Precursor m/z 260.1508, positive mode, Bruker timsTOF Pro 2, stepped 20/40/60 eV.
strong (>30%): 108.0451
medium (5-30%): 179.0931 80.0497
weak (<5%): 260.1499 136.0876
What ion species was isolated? [M+H]+
MolecularFormula: C13H17N5O
Determine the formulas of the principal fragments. 179.0931 C8H11N4O+; 108.0451 C6H6NO+; 80.0497 C5H6N+
functional_groups: amide; piperidine
2D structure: C1CCC(c2nc[nH]n2)N(C(=O)c2cccn2C)C1
Name: 1-(1-methyl-1H-pyrrole-2-carbonyl)-2-(1H-1,2,4-triazol-3-yl)piperidine
